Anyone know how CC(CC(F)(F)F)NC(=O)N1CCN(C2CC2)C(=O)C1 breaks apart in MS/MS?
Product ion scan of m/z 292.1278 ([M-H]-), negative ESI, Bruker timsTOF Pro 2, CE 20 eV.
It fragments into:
MZ, rel. int., label
82.030, 41, C4H4NO-
139.087, 999, C7H11N2O-
208.109, 160, C10H14N3O2-
209.054, 59, C7H8F3N2O2-
292.129, 499, C12H17F3N3O2-
Ion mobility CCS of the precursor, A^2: 165.7
